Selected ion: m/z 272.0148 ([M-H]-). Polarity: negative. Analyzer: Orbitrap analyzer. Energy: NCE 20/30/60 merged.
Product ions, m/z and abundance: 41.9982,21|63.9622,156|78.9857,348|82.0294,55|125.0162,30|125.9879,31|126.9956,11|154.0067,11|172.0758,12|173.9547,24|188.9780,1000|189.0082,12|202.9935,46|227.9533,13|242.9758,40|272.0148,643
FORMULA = C11H12ClNO3S
SMILES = CS(=O)(=O)c1cc(C(=O)NC2CC2)ccc1Cl
NAME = 4-chloro-N-cyclopropyl-3-methanesulfonylbenzamide
